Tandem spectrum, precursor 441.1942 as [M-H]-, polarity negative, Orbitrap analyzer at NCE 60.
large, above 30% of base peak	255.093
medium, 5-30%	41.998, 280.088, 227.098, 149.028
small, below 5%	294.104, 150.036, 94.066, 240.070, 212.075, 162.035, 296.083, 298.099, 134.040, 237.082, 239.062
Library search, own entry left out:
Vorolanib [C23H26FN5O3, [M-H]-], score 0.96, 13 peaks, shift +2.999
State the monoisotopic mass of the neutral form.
442.2016
So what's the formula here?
C23H27FN4O4
Best-matching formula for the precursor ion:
C23H26FN4O4-
Which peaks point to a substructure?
41.998 = cyanate
Write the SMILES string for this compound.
Cc1[nH]c(C=C2C(=O)Nc3ccc(F)cc32)c(C)c1C(=O)NCC(O)CN1CCOCC1
